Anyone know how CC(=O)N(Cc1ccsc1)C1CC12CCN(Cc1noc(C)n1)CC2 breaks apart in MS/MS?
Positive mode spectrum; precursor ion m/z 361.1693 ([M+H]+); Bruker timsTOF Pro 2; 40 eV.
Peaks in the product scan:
# LARGE
97.011
# MEDIUM
122.096 235.127 277.137
# SMALL
99.007 126.038 126.066
